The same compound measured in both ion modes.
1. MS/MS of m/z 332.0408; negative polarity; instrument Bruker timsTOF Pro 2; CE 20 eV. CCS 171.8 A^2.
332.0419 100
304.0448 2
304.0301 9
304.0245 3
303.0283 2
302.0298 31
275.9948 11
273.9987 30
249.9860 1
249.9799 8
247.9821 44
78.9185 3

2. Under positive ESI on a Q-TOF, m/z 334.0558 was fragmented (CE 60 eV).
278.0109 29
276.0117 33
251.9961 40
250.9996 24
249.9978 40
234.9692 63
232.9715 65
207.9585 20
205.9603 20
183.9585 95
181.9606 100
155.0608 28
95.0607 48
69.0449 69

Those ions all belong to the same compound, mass 333.0481 from 332.0408 as [M-H]-, 333.0485 from 334.0558 as [M+H]+.
Question: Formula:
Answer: C15H16BrN3O
Question: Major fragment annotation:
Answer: from the [M-H]- precursor, 302.0298 C14H13BrN3-, 273.9987 C12H9BrN3-, 247.9821 C10H7BrN3-
Question: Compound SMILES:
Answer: OCC1CC(Nc2ccnc(-c3ccc(Br)cc3)n2)C1
Question: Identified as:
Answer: [(1s,3s)-3-{[2-(4-bromophenyl)pyrimidin-4-yl]amino}cyclobutyl]methanol
